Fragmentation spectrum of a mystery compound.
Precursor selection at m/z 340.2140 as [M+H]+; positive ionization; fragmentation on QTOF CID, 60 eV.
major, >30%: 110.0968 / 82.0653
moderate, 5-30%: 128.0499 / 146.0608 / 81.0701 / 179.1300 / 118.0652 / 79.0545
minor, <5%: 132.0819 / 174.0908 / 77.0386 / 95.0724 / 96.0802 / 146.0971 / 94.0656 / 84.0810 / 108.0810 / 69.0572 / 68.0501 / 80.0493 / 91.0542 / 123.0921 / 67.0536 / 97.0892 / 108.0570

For [M+H]+ the neutral molecule weighs 340.2140 - 1.0073 = 339.2067.
Note: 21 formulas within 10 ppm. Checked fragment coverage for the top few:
C16H26FN5O2 -1.0 ppm, 89%
C19H25N5O +2.4 ppm, 97%
C17H30N3O2P -2.5 ppm, 84%
C18H29NO5 +6.3 ppm, 78%
C16H29N5OS -7.5 ppm, 89%
C19H25N5O is favoured by the fragmentation data (+2.4 ppm; RDBE 10).
Breaking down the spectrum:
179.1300 C9H15N4+, loss of C10H11NO
146.0608 C9H8NO+, loss of C10H18N4
132.0819 C9H10N+, loss of C10H16N4O
128.0499 C9H6N+, loss of C10H20N4O
118.0652 C8H8N+, loss of C11H18N4O
110.0968 C7H12N+, loss of C12H14N4O
82.0653 C5H8N+, loss of C14H18N4O
81.0701 C6H9+, loss of C13H17N5O
79.0545 C6H7+, loss of C13H19N5O
We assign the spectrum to 1-(2,3-dihydro-1H-indol-1-yl)-3-{2-[(1H-1,2,4-triazol-1-yl)methyl]piperidin-1-yl}propan-1-one, formula C19H25N5O, SMILES O=C(CCN1CCCCC1Cn1cncn1)N1CCc2ccccc21.
